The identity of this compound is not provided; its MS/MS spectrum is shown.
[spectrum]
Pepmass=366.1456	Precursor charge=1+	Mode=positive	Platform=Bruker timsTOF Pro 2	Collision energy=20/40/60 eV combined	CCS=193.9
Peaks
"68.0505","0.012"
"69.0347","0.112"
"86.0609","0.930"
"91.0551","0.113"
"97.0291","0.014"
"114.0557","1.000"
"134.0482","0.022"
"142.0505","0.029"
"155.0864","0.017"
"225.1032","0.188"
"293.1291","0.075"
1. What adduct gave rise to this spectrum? [M+H]+
2. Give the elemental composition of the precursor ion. C20H20N3O4+
3. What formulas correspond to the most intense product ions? 293.1291 C18H17N2O2+, 225.1032 C14H13N2O+, 114.0557 C5H8NO2+, 91.0551 C7H7+, 86.0609 C4H8NO+, 69.0347 C4H5O+
4. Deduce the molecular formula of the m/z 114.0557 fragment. C5H8NO2+
5. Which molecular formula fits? C20H19N3O4
6. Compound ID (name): rac-(2R,5S)-5-{3-[4-(benzyloxy)phenyl]-1,2,4-oxadiazol-5-yl}oxolane-2-carboxamide
7. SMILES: NC(=O)C1CCC(c2nc(-c3ccc(OCc4ccccc4)cc3)no2)O1
